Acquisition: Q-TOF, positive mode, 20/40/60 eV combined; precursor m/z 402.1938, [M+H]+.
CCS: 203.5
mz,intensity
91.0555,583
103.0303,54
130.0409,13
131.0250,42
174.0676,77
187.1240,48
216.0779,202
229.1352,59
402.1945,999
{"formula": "C23H23N5O2", "smiles": "C(=O)(c1ccc(C#N)cn1)N1CCOCC1c1c(C)nn(Cc2ccccc2)c1C"}
